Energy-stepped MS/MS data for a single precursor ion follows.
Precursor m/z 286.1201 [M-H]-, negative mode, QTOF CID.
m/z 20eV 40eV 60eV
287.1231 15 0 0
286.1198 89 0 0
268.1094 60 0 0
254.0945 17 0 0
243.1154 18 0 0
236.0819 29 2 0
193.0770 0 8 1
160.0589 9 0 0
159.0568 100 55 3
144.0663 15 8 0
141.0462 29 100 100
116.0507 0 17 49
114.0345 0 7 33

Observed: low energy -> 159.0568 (C9H7N2O-) base peak; high energy -> 141.0462 (C9H5N2-) base peak.
Which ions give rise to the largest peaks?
268.1094 C15H14N3O2-, 254.0945 C14H12N3O2-, 243.1154 C14H15N2O2-, 236.0819 C14H10N3O-, 159.0568 C9H7N2O-, 141.0462 C9H5N2-, 116.0507 C8H6N-, 114.0345 C8H4N-
Proposed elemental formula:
C15H17N3O3
Propose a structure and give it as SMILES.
COC1CC(C(N)=O)N(C(=O)c2cccc3cc[nH]c23)C1
